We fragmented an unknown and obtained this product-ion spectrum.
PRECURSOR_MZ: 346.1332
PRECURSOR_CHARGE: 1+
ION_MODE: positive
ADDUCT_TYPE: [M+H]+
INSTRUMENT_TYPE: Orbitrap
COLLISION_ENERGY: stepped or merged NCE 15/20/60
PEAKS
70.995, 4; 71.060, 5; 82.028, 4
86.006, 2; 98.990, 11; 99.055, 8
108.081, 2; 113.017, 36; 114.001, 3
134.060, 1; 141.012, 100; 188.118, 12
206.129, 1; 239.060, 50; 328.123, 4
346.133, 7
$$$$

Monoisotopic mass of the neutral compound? 345.1259
If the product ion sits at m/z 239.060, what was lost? C7H9N
Elemental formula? C16H19N5O2S
Equivalents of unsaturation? 10
Substructure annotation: amide, benzene ring, thiazole
Resolved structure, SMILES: CC(CC(=O)Nc1ccccc1C)=NNC(=O)Cc1csc(N)n1
